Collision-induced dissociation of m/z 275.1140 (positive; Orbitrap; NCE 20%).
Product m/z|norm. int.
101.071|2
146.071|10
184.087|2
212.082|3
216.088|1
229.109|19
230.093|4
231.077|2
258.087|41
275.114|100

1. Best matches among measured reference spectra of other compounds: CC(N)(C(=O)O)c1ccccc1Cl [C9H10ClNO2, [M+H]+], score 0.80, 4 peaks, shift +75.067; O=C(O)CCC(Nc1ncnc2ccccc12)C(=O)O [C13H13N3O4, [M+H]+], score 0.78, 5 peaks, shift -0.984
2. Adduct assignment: [M+H]+
3. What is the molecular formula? C13H14N4O3
4. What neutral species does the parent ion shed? H3N (ammonia) to 258.087; CH2O2 (formic acid (or H2O + CO)) to 229.109; C5H7NO3 (pyroglutamic acid) to 146.071
5. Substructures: carboxylic acid, amide, benzene ring, pyrimidine
6. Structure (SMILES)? NC(=O)CCC(Nc1ncnc2ccccc12)C(=O)O
